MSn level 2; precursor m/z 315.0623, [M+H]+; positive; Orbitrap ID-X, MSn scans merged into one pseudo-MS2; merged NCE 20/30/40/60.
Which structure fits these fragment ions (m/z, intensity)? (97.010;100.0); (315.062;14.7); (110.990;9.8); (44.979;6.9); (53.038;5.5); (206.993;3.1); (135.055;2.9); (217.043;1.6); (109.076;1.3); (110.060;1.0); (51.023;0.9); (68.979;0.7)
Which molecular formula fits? C16H14N2OS2
Unsaturation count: 11
What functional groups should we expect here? amide, pyridine, thiophene
Report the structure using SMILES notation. O=C(c1ccsc1)N(Cc1ccsc1)Cc1ccccn1
